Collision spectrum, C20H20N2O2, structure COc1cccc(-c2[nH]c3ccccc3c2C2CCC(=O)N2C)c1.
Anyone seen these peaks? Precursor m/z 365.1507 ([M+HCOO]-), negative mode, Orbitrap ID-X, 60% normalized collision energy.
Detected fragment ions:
m/z:
44.9976, 231.0670, 232.0750, 244.0747, 245.0826, 246.0905, 247.0983, 260.1063, 261.1138, 262.1217, 319.1433
Abund:
14, 24, 81, 6, 3, 100, 7, 15, 8, 23, 6
